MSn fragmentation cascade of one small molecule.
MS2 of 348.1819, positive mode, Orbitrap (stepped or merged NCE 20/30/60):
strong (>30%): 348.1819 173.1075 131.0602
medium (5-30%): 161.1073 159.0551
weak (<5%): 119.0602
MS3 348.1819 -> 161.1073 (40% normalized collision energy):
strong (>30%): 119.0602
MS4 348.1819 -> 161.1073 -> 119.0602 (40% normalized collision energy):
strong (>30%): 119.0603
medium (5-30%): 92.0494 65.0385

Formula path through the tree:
C20H22N5O+ -(C10H9N3O)-> C10H13N2+ -(C3H6)-> C7H7N2+
Which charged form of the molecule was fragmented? [M+H]+
What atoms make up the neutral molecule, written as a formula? C20H21N5O
Give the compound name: 1-METHYL-N-{[1-(PROPAN-2-YL)-1H-1,3-BENZODIAZOL-5-YL]METHYL}-1H-INDAZOLE-3-CARBOXAMIDE
Molecular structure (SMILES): c1cc2c(cc1CNC(=O)c1nn(C)c3ccccc13)ncn2C(C)C
